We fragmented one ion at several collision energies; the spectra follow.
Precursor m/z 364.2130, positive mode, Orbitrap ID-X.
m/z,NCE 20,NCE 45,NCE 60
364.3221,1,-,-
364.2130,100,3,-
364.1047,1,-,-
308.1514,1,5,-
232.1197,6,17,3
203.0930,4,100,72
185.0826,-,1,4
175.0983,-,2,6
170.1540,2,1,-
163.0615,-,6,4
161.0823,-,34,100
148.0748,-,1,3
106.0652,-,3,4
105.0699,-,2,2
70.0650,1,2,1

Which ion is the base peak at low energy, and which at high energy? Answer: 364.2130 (C21H26N5O+) and 161.0823 (C8H9N4+), respectively.
Question: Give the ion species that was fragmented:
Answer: [M+H]+
Question: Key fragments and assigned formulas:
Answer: 232.1197 C11H14N5O+; 203.0930 C10H11N4O+; 161.0823 C8H9N4+
Question: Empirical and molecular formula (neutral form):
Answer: C21H25N5O
Question: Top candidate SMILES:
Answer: Cc1nc2ncnn2c(C)c1CCC(=O)N1CC(C)(C)C1c1ccccc1
